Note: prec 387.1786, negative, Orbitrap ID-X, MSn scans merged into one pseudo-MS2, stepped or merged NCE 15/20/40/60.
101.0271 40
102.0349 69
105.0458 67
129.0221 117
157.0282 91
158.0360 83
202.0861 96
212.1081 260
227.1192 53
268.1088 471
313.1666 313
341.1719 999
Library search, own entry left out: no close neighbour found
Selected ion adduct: [M+HCOO]-
neutral_monoisotopic_mass: 342.1804
What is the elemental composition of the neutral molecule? C17H22N6O2
What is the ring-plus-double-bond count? 10
Structural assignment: CN(C)C(=O)c1nnn(-c2ccc(NC(=O)CC3CCCC3)cc2)n1
